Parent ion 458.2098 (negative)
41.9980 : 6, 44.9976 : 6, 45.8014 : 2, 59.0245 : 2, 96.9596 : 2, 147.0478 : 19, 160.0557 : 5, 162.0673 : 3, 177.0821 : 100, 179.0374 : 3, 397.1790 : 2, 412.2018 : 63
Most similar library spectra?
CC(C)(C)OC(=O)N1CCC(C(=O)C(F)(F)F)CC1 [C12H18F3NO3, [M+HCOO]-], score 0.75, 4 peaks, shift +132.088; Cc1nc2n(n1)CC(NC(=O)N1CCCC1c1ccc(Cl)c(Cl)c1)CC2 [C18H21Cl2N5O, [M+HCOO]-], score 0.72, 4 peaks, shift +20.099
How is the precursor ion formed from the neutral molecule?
[M+HCOO]-
Possible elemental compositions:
C23H28FN3O3 (+0.3 ppm), C25H32ClNO2 (-1.4 ppm), C18H32ClN7S (-3.0 ppm); 40 CHNOPSFCl formulas within 5 ppm
Based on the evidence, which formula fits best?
C23H28FN3O3
Formula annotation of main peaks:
41.9980 CNO-
Which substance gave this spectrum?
1-[1-(3,4-dimethoxyphenyl)-2-methylpropyl]-3-[2-(5-fluoro-1H-indol-3-yl)ethyl]urea
Candidate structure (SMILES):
c12cc(F)ccc1[nH]cc2CCNC(=O)NC(c1ccc(OC)c(OC)c1)C(C)C
Instrument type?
Orbitrap ID-X, MSn scans merged into one pseudo-MS2
Energy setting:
stepped or merged NCE 15/20/40/60
